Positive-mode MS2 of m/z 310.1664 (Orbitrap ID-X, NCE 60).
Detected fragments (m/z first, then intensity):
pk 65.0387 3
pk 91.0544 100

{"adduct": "[M+H]+", "formula": "C17H19N5O", "rdbe": "11", "groups": "amide, benzene ring, pyrazole", "smiles": "Cc1nn(Cc2ccccc2)c(C)c1NC(=O)c1ccnn1C"}
